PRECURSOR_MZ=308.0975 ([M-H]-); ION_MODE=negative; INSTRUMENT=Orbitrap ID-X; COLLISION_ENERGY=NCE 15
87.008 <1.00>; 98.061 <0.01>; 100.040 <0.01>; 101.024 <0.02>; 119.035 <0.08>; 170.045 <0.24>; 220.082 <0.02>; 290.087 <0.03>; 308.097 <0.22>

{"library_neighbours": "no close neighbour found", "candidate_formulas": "C11H19NO9 (-3.9 ppm), C9H18F3NO7 (+4.0 ppm), C15H19NO4S (+4.2 ppm), C14H22Cl2FNO (-4.8 ppm), C18H16ClN3 (+4.9 ppm); 21 CHNOPSFCl formulas within 5 ppm", "formula": "C11H19NO9", "np_class": "Carbohydrates; Aminosugars and aminoglycosides", "name": "N-acetylneuraminic acid", "smiles": "CC(=O)NC1C(O)CC(O)(C(=O)O)OC1C(O)C(O)CO", "main_family": "Hominidae"}
